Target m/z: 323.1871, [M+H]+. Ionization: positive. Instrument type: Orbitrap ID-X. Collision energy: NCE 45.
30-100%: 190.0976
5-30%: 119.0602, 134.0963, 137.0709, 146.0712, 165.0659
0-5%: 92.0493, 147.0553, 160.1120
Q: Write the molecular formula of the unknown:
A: C19H22N4O
Q: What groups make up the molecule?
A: amide; tertiary amine; benzene ring; pyrimidine
Q: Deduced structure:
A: O=C(NCCN1CCc2ccccc2C1)c1cc(C2CC2)ncn1
